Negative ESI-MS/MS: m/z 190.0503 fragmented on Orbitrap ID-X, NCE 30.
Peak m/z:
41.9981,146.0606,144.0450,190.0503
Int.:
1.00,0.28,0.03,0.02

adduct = [M-H]-
candidate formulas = C5H10ClN5O (+1.0 ppm), C5H9F4NO2 (+3.3 ppm), C10H9NO3 (-3.5 ppm); 4 CHNOPSFCl formulas within 5 ppm
formula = C10H9NO3
precursor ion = C10H8NO3-
neutral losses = CO2 (carbon dioxide) to 146.0606
diagnostic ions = 41.9981 = cyanate
smiles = O=C(O)CC1NC(=O)c2ccccc21
